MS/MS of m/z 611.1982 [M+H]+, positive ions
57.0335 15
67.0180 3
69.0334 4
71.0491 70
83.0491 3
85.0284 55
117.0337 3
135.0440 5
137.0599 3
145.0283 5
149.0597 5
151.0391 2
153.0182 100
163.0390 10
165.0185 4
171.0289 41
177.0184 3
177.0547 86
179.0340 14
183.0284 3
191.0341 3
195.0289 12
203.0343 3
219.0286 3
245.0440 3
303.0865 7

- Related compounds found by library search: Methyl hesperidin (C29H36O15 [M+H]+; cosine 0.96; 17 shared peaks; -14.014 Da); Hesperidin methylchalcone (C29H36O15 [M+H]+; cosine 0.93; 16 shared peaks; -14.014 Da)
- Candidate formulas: C20H38F4O14S (-1.5 ppm), C28H34O15 (+1.9 ppm), C21H35Cl2F3N6O7 (+2.1 ppm), C16H35ClF4N8O8S (-2.3 ppm), C18H31F4N8O9P (+3.5 ppm); 442 CHNOPSFCl formulas within 5 ppm
- Elemental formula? C28H34O15
- Assign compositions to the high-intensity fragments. 195.0289 C9H7O5+; 179.0340 C9H7O4+; 177.0547 C10H9O3+; 171.0289 C7H7O5+; 153.0182 C7H5O4+; 85.0284 C4H5O2+; 71.0491 C4H7O+; 57.0335 C3H5O+
- Which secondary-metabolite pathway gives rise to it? Shikimates and Phenylpropanoids > Flavonoids
- Which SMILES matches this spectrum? COc1ccc(C2CC(=O)c3c(O)cc(OC4OC(COC5OC(C)C(O)C(O)C5O)C(O)C(O)C4O)cc3O2)cc1O
- Any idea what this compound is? hesperidin
- Family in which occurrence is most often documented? Rutaceae
- Which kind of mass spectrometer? Orbitrap ID-X
- CE: NCE 60%
